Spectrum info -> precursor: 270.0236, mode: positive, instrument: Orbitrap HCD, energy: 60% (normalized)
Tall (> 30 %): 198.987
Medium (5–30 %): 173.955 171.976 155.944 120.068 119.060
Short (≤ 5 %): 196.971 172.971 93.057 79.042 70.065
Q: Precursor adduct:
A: [M+H]+
Q: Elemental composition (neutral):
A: C10H12BrN3O
Q: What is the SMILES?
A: CC1C(=O)NCCN1c1ccc(Br)cn1
